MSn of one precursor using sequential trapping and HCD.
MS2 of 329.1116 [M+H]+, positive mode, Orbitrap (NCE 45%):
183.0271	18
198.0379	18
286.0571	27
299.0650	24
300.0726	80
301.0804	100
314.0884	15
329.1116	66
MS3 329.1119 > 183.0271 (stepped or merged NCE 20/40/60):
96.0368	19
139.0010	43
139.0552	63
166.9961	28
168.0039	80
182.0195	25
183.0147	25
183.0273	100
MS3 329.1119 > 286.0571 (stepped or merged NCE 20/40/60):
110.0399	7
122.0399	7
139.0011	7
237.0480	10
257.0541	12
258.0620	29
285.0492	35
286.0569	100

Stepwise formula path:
C18H18FN2OS+ -(C3H7)-> C15H11FN2OS+
- Elemental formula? C18H17FN2OS
- SMILES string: CCn1c(-c2ccc(OC)c(F)c2)csc1=Nc1ccccc1
